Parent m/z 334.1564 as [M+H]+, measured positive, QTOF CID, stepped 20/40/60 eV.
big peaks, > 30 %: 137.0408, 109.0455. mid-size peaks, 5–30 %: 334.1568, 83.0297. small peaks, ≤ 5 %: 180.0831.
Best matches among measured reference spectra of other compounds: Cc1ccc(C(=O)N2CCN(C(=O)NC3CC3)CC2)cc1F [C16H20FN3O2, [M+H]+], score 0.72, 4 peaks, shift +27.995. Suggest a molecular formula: C17H20FN3O3. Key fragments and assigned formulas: 137.0408 C8H6FO+; 109.0455 C7H6F+. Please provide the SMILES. Cc1c(F)cccc1C(=O)N1CCOC(c2nnc(C(C)C)o2)C1. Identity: 4-(3-fluoro-2-methylbenzoyl)-2-[5-(propan-2-yl)-1,3,4-oxadiazol-2-yl]morpholine.
